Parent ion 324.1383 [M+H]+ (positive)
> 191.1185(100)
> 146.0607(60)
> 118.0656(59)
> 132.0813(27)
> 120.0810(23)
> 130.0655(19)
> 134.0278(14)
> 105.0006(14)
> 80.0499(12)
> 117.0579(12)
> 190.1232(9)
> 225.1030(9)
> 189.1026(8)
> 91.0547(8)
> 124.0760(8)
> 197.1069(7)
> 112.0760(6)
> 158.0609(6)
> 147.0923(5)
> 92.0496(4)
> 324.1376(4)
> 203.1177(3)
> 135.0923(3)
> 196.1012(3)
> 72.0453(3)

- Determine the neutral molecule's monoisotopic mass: 323.1304
- Formula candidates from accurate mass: C15H21N3O3S (+2.0 ppm), C10H16F3N7O2 (-2.3 ppm), C12H20ClF2N5O (-4.4 ppm); 42 CHNOPSFCl formulas within 10 ppm
- From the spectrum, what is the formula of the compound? C15H21N3O3S
- Major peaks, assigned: 191.1185 C11H15N2O+, 146.0607 C9H8NO+, 132.0813 C9H10N+, 120.0810 C8H10N+, 118.0656 C8H8N+
- Structure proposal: CCN1C(=O)CC(CNS(=O)(=O)C2CC2)C1c1cccnc1
- MS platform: Bruker timsTOF Pro 2
- CE: 40 eV
- Collision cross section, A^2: 175.5
